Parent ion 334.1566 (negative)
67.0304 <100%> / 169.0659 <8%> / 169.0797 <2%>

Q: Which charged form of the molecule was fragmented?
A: [M-H]-
Q: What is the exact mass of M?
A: 335.1634
Q: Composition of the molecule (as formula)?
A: C20H21N3O2
Q: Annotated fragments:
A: 169.0659 C12H9O-, 67.0304 C3H3N2-
Q: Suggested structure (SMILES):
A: O=C(CCCn1ccnc1)NCc1ccc(-c2ccc(O)cc2)cc1
Q: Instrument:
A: Bruker timsTOF Pro 2
Q: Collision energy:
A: 60 eV
Q: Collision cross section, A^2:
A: 200.7
